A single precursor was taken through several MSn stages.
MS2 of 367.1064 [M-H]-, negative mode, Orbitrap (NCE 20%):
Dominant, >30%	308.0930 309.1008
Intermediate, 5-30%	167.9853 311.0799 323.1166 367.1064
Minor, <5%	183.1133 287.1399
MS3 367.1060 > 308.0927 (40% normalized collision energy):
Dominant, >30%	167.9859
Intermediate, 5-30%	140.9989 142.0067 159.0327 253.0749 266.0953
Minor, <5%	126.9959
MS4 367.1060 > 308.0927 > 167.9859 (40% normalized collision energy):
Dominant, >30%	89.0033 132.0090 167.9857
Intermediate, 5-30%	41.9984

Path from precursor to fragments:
C17H20ClN2O5- -(C2H3O2)-> C15H17ClN2O3- -(C8H14NO)-> C7H3ClNO2-
Question: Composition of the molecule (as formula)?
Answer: C17H21ClN2O5
Question: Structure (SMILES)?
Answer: CCC(=O)N1CCCCC1C(=O)Nc1ccc(OCC(=O)O)c(Cl)c1
